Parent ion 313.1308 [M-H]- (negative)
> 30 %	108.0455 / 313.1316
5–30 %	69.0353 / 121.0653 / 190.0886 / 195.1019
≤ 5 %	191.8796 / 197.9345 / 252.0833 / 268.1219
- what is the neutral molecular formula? C16H18N4O3
- What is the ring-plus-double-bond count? 10
- Canonical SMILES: c1(N2CC(C(=O)Nc3cccc(O)c3)CCC2=O)cnn(C)c1
- Chemical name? N-(3-hydroxyphenyl)-1-(1-methyl-1H-pyrazol-4-yl)-6-oxopiperidine-3-carboxamide
- Instrument: Bruker timsTOF Pro 2
- CE: 20/40/60 eV combined
- CCS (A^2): 185.5
